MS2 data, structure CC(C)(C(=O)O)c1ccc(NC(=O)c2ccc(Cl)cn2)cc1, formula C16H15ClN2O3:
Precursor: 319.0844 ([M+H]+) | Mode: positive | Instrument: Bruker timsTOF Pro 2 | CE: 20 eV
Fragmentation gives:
- HIGH (> 30 %): 134.097 [C9H12N+],139.990 [C6H3ClNO+],273.079 [C15H14ClN2O+],301.074 [C16H14ClN2O2+],319.085 [C16H16ClN2O3+]
- MID (5–30 %): 111.995 [C5H3ClN+]
